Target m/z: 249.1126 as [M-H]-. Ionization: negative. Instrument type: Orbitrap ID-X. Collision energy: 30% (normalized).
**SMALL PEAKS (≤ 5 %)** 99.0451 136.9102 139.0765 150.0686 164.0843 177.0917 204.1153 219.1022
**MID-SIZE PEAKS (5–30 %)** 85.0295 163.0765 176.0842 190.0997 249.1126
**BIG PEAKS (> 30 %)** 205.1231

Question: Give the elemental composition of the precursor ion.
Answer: C14H17O4-
Question: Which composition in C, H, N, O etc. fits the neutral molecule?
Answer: C14H18O4
Question: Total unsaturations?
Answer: 6
Question: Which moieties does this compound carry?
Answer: carboxylic acid, phenol, benzene ring
Question: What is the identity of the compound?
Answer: Trolox
Question: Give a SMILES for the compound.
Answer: Cc1c(C)c2c(c(C)c1O)CCC(C)(C(=O)O)O2
